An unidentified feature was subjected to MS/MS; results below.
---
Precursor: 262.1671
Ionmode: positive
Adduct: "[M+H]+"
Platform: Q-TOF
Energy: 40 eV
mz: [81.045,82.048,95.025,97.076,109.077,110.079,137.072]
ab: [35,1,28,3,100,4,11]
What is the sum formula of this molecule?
C13H19N5O
Which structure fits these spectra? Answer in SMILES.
n1(CC)ccnc1CNC(=O)c1ccn(C(C)C)n1
